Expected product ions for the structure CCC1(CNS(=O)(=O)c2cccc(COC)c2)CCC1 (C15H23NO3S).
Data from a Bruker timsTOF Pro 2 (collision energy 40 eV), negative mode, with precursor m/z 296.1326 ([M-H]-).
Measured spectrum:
63.963: 66 = O2S-
64.972: 105 = HO2S-
106.067: 67
107.050: 84 = C7H7O-
121.065: 215 = C8H9O-
135.068: 32
136.076: 525
137.061: 107
148.042: 23
154.009: 176 = C7H6O2S-
155.016: 169 = C7H7O2S-
169.021: 51 = C7H7NO2S-
185.028: 968 = C8H9O3S-
200.039: 1000 = C8H10NO3S-
202.122: 25
232.172: 41
236.073: 53 = C12H14NO2S-
268.102: 942 = C13H18NO3S-
296.134: 502 = C15H22NO3S-
